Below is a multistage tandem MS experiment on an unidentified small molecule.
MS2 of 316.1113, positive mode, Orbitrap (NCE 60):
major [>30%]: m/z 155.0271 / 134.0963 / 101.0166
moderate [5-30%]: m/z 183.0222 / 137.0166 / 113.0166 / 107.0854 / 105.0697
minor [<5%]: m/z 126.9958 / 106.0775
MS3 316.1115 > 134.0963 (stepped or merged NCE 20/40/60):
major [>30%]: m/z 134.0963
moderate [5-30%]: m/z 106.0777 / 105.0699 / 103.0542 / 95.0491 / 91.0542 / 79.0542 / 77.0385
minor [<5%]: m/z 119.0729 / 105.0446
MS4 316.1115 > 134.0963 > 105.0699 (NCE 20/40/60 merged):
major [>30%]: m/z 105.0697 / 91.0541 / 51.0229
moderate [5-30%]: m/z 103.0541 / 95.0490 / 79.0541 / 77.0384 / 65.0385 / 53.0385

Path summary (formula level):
C16H18N3O2S+ -(C7H6N2O2S)-> C9H12N+ -(CH3N)-> C8H9+
What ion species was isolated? [M+H]+
Which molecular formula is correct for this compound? C16H17N3O2S
Can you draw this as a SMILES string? Cc1cc(C)cc(N2CC(C(=O)Nc3nccs3)CC2=O)c1
Known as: 1-(3,5-dimethylphenyl)-5-oxo-N-(1,3-thiazol-2-yl)pyrrolidine-3-carboxamide
